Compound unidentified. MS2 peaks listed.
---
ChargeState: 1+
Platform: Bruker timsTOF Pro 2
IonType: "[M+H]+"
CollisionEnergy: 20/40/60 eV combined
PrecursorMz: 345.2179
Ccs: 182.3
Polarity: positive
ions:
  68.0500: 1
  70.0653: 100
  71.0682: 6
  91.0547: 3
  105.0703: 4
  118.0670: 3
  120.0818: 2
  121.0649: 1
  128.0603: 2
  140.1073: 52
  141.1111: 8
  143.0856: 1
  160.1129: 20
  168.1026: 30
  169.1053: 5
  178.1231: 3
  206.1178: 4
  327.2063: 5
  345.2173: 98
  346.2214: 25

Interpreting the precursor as [M+H]+ gives M = 345.2179 - 1.0073, i.e. 344.2106 Da.
Elemental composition C20H28N2O3 (+1.8 ppm, RDBE 8), picked from 27 formulas within 10 ppm.
Reading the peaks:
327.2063 C20H27N2O2+, loss of water (H2O)
206.1178 C12H16NO2+, loss of C8H13NO
178.1231 C11H16NO+, loss of C9H13NO2
168.1026 C9H14NO2+, loss of C11H15NO
160.1129 C11H14N+, loss of C9H15NO3
140.1073 C8H14NO+, loss of C12H15NO2
118.0670 C8H8N+, loss of C12H21NO3
105.0703 C8H9+, loss of C12H20N2O3
70.0653 C4H8N+, loss of C16H21NO3; pyrrolinium (proline/pyrrolidine immonium)
Matched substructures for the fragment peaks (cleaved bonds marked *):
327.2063 *C(C)CN(CC(*)c1ccccc1)C(=O)C1CCCN1C(=O)CCC
206.1178 *C(=O)N1CC(C)OC(c2ccccc2)C1
178.1231 *N1CC(C)OC(c2ccccc2)C1
168.1026 *C(=O)C1CCCN1C(=O)CCC
Top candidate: 1-[2-(2-methyl-6-phenylmorpholine-4-carbonyl)pyrrolidin-1-yl]butan-1-one, C20H28N2O3, SMILES CCCC(=O)N1CCCC1C(=O)N1CC(C)OC(c2ccccc2)C1
